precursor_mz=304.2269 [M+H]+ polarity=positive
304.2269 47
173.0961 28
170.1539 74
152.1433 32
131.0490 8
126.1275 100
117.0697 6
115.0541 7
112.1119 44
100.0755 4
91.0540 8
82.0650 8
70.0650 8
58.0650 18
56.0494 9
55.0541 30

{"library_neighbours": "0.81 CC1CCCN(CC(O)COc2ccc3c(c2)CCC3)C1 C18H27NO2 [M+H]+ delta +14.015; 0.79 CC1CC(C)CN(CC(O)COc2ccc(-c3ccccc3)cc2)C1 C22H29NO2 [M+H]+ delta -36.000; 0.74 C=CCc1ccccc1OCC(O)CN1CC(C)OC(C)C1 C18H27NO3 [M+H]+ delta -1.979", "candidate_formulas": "C19H29NO2 (-0.7 ppm), C14H30ClN5 (+2.1 ppm), C12H26FN7O (+4.4 ppm); 5 CHNOPSFCl formulas within 5 ppm", "formula": "C19H29NO2", "precursor_ion": "C19H30NO2+", "smiles": "C=CCc1ccccc1OCC(O)CN1C(C)CCCC1C", "instrument": "Orbitrap ID-X, MSn scans merged into one pseudo-MS2", "collision_energy": "merged NCE 20/40/45/60"}
